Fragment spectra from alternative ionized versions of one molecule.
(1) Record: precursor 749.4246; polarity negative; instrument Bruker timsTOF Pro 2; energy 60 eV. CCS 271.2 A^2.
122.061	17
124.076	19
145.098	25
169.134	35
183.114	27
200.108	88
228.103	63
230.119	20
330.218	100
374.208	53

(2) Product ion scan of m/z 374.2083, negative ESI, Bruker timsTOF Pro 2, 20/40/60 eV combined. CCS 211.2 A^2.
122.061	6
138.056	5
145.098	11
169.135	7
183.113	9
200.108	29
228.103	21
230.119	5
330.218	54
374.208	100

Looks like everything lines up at 375.2159 from 749.4246 as [2M-H]-; 375.2156 from 374.2083 as [M-H]- neutral.
Question: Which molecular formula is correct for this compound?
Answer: C20H29N3O4
Question: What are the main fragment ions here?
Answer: from the [2M-H]- precursor, 374.208 C20H28N3O4-; 330.218 C19H28N3O2-; 228.103 C14H14NO2-; 200.108 C13H14NO-; 169.134 C9H17N2O-
Question: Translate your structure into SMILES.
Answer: c1c(C)cc(C)c(N2CC(C(=O)N(CCN(C)C)CC(=O)O)CC2=O)c1C
